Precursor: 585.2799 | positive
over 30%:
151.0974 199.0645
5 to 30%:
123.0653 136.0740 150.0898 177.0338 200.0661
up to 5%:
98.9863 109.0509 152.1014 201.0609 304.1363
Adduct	[2M+Na]+
Formula	C15H23NO2S
Fragments	199.0645 C7H14NNaO2S+; 150.0898 C7H13NNaO+; 136.0740 C6H11NNaO+
Smiles	Cc1cccc(CS(=O)C(C)C(=O)NC(C)(C)C)c1
Instrument	Bruker timsTOF Pro 2
Collision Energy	60 eV
Ccs	250.5
